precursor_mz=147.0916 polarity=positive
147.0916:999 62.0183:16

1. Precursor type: [M+H]+
2. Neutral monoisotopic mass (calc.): 146.0844
3. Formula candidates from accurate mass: C9H10N2 (-0.5 ppm)
4. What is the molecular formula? C9H10N2
5. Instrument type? Orbitrap ID-X
6. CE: NCE 20%
